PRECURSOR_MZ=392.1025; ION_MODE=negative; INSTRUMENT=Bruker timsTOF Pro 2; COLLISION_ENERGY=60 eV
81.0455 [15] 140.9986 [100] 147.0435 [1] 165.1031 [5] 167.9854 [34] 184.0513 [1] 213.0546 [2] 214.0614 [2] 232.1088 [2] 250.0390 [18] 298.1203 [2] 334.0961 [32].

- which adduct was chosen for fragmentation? [M-H]-
- Which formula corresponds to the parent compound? C18H20ClN3O5
- Deduce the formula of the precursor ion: C18H19ClN3O5-
- Annotated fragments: 334.0961 C16H17ClN3O3-; 250.0390 C11H9ClN3O2-; 167.9854 C7H3ClNO2-
- Predicted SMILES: Cc1c(C(=O)Nc2ccc(OCC(=O)O)c(Cl)c2)cnn1C1CCOCC1
